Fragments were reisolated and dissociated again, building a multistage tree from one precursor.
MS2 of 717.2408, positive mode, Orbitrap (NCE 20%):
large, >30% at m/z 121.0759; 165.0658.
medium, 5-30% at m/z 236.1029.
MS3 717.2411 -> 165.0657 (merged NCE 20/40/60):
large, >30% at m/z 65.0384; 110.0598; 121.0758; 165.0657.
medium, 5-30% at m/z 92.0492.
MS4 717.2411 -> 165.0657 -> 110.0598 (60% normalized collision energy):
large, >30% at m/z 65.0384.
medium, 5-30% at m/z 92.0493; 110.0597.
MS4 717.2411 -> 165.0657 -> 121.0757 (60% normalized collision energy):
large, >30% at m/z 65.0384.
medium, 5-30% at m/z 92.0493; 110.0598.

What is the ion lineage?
C35H35F2N8O5S+ -(C27H26F2N6O3S)-> C8H9N2O2+ -(C2HNO)-> C6H8NO+
C35H35F2N8O5S+ -(C27H26F2N6O3S)-> C8H9N2O2+ -(CO2)-> C7H9N2+
adduct: [M]+
formula: C35H35F2N8O5S+
class: Organic acids and derivatives > Carboxylic acids and derivatives > Amino acids, peptides, and analogues
smiles: CNCC(=O)OCc1cccnc1N(C)C(=O)OC(C)[n+]1cnn(CC(O)(c2cc(F)ccc2F)C(C)c2nc(-c3ccc(C#N)cc3)cs2)c1
name: Isavuconazonium
